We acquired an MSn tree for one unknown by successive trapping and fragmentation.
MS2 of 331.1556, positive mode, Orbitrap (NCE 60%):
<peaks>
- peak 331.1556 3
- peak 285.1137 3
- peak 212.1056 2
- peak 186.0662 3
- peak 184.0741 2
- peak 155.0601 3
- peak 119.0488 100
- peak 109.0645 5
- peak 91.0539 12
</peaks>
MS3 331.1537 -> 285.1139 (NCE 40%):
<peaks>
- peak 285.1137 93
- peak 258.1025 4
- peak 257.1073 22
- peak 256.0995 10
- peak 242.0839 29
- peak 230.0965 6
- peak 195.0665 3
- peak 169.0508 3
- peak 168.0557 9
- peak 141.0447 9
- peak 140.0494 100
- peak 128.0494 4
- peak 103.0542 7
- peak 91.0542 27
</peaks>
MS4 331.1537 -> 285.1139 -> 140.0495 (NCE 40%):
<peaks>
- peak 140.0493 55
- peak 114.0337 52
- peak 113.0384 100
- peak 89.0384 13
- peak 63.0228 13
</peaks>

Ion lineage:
C20H19N4O+ -(C2H6O)-> C18H13N4+
Ion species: [M+H]+
Formula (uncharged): C20H18N4O
Suggested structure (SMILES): CCn1nc(NC(=O)c2ccc(C)cc2)c2cc3ccccc3nc21
